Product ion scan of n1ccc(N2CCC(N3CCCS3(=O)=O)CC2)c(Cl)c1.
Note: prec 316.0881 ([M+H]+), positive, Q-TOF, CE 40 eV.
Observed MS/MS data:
strong (>30%): 224.0955 [C11H15ClN3+]
medium (5-30%): 141.0220 [C6H6ClN2+] 195.0692 [C10H12ClN2+] 316.0891 [C13H19ClN3O2S+]
weak (<5%): 114.0111 [C5H5ClN+] 154.0308 [C7H8NOS+] 161.1079 [C10H13N2+]
